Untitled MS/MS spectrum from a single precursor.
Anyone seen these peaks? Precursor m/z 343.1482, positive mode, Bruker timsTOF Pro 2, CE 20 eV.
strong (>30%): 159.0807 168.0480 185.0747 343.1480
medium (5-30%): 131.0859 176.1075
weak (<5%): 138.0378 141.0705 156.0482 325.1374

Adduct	[M+H]+
Fragments	185.0747 C8H13N2OS+; 168.0480 C8H10NOS+; 159.0807 C11H11O+
Formula	C19H22N2O2S
Smiles	CC1(c2ccccc2)CC1C(=O)NCCc1nc2c(s1)COCC2
Name	rac-(1R,2S)-2-methyl-2-phenyl-N-(2-{4H,6H,7H-pyrano[4,3-d][1,3]thiazol-2-yl}ethyl)cyclopropane-1-carboxamide
